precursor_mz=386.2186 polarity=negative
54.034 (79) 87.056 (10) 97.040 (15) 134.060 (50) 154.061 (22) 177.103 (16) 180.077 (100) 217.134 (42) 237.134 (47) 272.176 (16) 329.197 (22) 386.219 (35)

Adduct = [M-H]-
Formula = C20H29N5O3
Fragments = 180.077 C8H10N3O2-; 134.060 C8H8NO-; 54.034 C3H4N-
Smiles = COc1ccccc1N1CCN(CCCNc2cc(=O)n(C)c(=O)n2C)CC1
Name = urapidil
Instrument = Orbitrap ID-X
Collision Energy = NCE 45%
